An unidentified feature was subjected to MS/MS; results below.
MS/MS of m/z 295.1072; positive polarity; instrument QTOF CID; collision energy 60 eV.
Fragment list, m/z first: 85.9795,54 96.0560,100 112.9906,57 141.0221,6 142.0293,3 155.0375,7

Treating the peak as [M+H]+ leaves a neutral of 295.1072 - 1.0073 = 294.0999 Da.
Exam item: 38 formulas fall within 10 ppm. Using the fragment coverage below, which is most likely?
C12H15ClN6O +1.1 ppm, 100%
C11H15N6O2P +1.7 ppm, 100%
C10H14N8OS -4.1 ppm, 100%
C13H18N4S2 +9.0 ppm, 100%
NOTE: C12H15ClN6O and C13H18N4S2 tie on coverage -> reporting C12H15ClN6O (+1.1 ppm, RDBE 8)
Explained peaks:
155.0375 C7H8ClN2+, loss of C5H8N4O
141.0221 C6H6ClN2+, loss of C6H10N4O
112.9906 C4H2ClN2+, loss of C8H14N4O
96.0560 C4H6N3+, loss of C8H10ClN3O
Fragment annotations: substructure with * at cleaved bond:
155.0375 *c1nc(C(C)C)ncc1Cl
112.9906 *c1ncc(Cl)c(*)n1
96.0560 *C(C)c1nc[nH]n1
The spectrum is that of 5-chloro-2-(propan-2-yl)-N-[1-(1H-1,2,4-triazol-3-yl)ethyl]pyrimidine-4-carboxamide, C12H15ClN6O, SMILES CC(C)c1ncc(Cl)c(C(=O)NC(C)c2nc[nH]n2)n1.
